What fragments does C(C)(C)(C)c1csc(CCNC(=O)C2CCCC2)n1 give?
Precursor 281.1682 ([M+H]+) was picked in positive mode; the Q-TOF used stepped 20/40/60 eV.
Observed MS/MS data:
**large (> 30 %)** 168.0844 [C9H14NS+]	281.1686 [C15H25N2OS+]
**medium (5–30 %)** 152.0529 [C8H10NS+]	153.0607 [C8H11NS+]	156.0844 [C8H14NS+]	170.0809
**small (≤ 5 %)** 69.0699 [C5H9+]	112.0215 [C5H6NS+]	138.0374 [C7H8NS+]	185.1107 [C9H17N2S+]
Collision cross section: 168.7
